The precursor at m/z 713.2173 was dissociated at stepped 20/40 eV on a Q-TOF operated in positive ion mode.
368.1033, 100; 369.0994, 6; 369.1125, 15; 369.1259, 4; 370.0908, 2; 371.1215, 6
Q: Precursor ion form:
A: [2M+Na]+
Q: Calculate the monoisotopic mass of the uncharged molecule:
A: 345.1147
Q: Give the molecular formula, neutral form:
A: C17H19N3O3S
Q: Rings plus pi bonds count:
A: 10
